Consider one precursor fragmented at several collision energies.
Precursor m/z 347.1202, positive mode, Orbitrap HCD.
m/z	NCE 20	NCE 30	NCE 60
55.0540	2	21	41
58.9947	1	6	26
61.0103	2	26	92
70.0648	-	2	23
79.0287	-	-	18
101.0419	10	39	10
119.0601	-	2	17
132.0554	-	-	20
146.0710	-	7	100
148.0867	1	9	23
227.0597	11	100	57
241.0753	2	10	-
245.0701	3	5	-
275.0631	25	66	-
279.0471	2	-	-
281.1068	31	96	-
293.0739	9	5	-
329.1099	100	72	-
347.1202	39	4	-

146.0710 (C8H8N3+) becomes the base peak at high energy, while 329.1099 (C13H21N4O2S2+) holds that role at low energy.
Q: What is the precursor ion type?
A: [M+H]+
Q: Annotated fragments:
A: 329.1099 C13H21N4O2S2+; 281.1068 C12H17N4O2S+; 275.0631 C9H15N4O2S2+; 227.0597 C8H11N4O2S+; 148.0867 C8H10N3+; 146.0710 C8H8N3+; 132.0554 C7H6N3+; 101.0419 C5H9S+
Q: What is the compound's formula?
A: C13H22N4O3S2
Q: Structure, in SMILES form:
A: O=S(=O)(NCC1CC1)c1ccc(NCC(C)(O)CSC)nn1
